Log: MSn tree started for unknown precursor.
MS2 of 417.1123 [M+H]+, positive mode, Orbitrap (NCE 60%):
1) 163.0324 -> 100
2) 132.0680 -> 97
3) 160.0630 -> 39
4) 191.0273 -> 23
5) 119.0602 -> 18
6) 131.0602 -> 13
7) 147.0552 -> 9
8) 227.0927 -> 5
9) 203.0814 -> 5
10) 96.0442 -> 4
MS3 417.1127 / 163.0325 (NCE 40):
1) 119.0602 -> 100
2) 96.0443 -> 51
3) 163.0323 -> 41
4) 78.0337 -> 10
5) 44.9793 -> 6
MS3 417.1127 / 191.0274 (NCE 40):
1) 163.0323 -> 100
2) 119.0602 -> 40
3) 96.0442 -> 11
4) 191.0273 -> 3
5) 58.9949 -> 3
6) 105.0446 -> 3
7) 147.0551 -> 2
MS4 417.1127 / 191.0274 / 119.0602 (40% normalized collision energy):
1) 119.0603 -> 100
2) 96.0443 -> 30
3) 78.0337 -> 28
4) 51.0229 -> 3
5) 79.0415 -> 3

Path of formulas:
C21H17N6O2S+, minus C13H10N4O2 gives C8H7N2S+
C21H17N6O2S+, minus C12H10N4O gives C9H7N2OS+, minus C2OS gives C7H7N2+
Q: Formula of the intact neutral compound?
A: C21H16N6O2S
Q: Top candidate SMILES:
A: Cc1ccc(-c2cc3c(=O)[nH]nc(SCc4cc(=O)n5ccccc5n4)n3n2)cc1
